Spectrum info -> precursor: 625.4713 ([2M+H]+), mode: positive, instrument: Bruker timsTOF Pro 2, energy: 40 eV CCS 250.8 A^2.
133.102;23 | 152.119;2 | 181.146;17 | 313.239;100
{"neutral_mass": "312.2314", "formula": "C19H28N4", "smiles": "Cc1cc(C)c(CNCCc2nnc3n2CCCCC3)c(C)c1", "name": "(2-{5H,6H,7H,8H,9H-[1,2,4]triazolo[4,3-a]azepin-3-yl}ethyl)[(2,4,6-trimethylphenyl)methyl]amine"}
